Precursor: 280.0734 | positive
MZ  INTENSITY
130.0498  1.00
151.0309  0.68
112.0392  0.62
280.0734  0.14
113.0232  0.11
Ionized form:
[M+H]+
What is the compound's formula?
C14H14ClNO3
Which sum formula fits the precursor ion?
C14H15ClNO3+
Structural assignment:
C1C(C(=O)O)C1C(=O)NC1CCc2c(Cl)cccc21
Instrument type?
Orbitrap ID-X
Energy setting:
NCE 15%
